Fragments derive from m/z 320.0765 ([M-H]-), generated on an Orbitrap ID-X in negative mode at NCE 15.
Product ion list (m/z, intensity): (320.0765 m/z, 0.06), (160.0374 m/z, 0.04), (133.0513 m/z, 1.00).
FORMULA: C14H10F3N5O
FRAGMENTS: 160.0374 C7H5F3N-, 133.0513 C6H5N4-
NAME: 3-{[1,2,4]TRIAZOLO[1,5-A]PYRIDIN-8-YL}-1-[3-(TRIFLUOROMETHYL)PHENYL]UREA
SMILES: O=C(Nc1cccc(C(F)(F)F)c1)Nc1cccn2ncnc12
